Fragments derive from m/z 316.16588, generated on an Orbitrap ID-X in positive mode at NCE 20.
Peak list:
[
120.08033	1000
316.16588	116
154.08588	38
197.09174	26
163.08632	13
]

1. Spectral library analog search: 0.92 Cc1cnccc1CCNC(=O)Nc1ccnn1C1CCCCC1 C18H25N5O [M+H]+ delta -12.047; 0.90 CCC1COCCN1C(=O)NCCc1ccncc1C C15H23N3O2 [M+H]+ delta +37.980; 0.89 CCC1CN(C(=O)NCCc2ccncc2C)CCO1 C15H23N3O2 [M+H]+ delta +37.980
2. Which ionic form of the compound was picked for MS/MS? [M+H]+
3. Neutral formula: C17H21N3O3
4. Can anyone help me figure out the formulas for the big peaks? 154.08588 C8H12NO2+, 120.08033 C8H10N+
5. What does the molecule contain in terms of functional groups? urea; pyridine; morpholine; furan
6. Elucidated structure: Cc1cnccc1CCNC(=O)N1CCOC(c2ccco2)C1
